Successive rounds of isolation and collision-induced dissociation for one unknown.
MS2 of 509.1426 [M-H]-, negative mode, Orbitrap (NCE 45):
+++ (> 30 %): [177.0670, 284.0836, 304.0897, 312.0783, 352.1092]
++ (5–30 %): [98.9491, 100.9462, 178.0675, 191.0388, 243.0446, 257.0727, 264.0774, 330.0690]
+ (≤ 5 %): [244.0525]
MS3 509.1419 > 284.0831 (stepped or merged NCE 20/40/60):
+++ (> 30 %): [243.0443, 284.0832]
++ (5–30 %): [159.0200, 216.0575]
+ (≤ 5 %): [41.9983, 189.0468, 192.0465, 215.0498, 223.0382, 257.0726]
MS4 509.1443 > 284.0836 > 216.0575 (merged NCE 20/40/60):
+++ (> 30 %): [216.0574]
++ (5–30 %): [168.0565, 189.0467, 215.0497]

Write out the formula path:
C26H20F3N4O4- -(C11H9F2NO2)-> C15H11FN3O2- -(C4H4O)-> C11H7FN3O-
formula: C26H21F3N4O4
smiles: O=C(Nc1cc(Oc2cc(F)c(NC(=O)C3(C(=O)Nc4ccc(F)cc4)CC3)cc2F)ccn1)C1CC1
name: Altiratinib
